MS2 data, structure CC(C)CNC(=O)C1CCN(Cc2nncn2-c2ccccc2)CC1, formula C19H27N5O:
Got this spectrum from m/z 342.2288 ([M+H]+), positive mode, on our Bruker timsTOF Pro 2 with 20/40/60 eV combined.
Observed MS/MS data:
342.230,144
197.166,1000
168.139,46
154.124,52
126.092,94
112.076,37
98.061,29
96.082,104
CCS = 187.5
